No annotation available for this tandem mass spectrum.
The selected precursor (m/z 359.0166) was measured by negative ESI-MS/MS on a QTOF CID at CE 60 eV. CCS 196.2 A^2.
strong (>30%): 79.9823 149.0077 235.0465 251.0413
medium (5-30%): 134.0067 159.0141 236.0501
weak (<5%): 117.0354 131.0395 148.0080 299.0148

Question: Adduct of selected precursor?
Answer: [M-H]-
Question: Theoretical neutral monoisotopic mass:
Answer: 360.0238
Question: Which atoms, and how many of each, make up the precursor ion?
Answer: C16H11N2O4S2-
Question: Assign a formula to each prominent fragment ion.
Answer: 79.9823 H2NO2S-
Question: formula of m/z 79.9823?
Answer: H2NO2S-
Question: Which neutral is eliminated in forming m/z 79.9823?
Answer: C16H9NO2S
Question: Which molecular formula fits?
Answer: C16H12N2O4S2
Question: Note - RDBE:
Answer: 12
Question: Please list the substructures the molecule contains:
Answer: carboxylic acid; sulfonamide; benzene ring; thiazole
Question: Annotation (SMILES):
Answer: NS(=O)(=O)c1ccc(-c2csc(-c3cccc(C(=O)O)c3)n2)cc1
Question: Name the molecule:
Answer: 3-[4-(4-sulfamoylphenyl)-1,3-thiazol-2-yl]benzoic acid
